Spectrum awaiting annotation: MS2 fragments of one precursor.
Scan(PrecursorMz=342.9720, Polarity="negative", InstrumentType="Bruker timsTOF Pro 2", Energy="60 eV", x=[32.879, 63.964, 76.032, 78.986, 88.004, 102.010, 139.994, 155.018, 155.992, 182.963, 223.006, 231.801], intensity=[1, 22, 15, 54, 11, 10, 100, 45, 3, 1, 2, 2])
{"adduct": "[M-H]-", "precursor_ion": "C13H9Cl2N2O3S-", "formula": "C13H10Cl2N2O3S", "smiles": "CS(=O)(=O)c1ccc(C(=O)Nc2ncc(Cl)cc2Cl)cc1"}
